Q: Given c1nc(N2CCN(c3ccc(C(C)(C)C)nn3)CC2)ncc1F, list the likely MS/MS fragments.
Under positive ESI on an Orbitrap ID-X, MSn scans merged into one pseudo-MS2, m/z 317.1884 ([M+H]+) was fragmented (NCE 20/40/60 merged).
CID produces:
strong (>30%): 140.0616 148.0867 178.1338 317.1883
medium (5-30%): 162.1025 163.1102 166.0774
weak (<5%): 57.0697 98.0399 113.0508 114.0461 115.0301
